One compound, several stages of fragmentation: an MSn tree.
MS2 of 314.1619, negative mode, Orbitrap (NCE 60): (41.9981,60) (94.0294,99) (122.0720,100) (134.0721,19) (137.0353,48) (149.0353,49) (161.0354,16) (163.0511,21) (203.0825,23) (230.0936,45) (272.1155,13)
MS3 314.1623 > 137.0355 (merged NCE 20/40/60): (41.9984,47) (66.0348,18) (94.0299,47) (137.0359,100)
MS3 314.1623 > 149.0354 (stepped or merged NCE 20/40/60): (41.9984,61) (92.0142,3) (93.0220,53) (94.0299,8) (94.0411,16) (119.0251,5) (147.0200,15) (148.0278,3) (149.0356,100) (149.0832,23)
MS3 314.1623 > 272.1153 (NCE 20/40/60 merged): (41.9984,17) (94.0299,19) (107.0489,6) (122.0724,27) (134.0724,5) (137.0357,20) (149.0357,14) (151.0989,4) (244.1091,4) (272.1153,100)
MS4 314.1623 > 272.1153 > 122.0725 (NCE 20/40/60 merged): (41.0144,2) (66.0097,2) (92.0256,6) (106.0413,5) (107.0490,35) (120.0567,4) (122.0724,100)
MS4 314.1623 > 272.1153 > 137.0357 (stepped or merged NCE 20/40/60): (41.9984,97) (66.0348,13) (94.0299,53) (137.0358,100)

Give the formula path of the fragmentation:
C16H20N5O2- -(C10H15N3)-> C6H5N2O2-
C16H20N5O2- -(C9H15N3)-> C7H5N2O2-
C16H20N5O2- -(C3H6)-> C13H14N5O2- -(C7H6N2O2)-> C6H8N3-
C16H20N5O2- -(C3H6)-> C13H14N5O2- -(C7H9N3)-> C6H5N2O2-
Adduct	[M-H]-
Formula	C16H21N5O2
Smiles	C(C)(C)n1cnnc1C1CCN(C(=O)c2cncc(O)c2)CC1
